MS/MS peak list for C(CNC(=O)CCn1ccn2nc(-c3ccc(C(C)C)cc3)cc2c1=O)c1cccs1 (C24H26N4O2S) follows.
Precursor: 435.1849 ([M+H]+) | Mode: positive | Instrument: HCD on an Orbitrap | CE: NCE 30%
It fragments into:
LARGE: 254.129 [C15H16N3O+], 308.139 [C18H18N3O2+] | MEDIUM: 55.018 [C3H3O+], 72.044 [C3H6NO+], 111.026 [C6H7S+], 182.064 [C9H12NOS+]
